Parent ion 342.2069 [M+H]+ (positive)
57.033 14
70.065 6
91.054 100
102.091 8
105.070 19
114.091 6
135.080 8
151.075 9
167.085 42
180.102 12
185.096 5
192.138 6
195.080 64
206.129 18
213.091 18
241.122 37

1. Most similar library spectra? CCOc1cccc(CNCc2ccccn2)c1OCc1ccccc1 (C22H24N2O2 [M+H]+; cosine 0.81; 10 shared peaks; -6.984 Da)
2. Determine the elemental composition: C21H27NO3
3. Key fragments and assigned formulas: 241.122 C16H17O2+, 213.091 C14H13O2+, 195.080 C14H11O+, 180.102 C10H14NO2+, 167.085 C13H11+, 105.070 C8H9+, 91.054 C7H7+, 57.033 C3H5O+
4. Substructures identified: secondary amine, benzene ring
5. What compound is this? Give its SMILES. CCOc1cccc(CNCC2CCCO2)c1OCc1ccccc1
6. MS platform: Orbitrap ID-X
7. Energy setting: NCE 30%
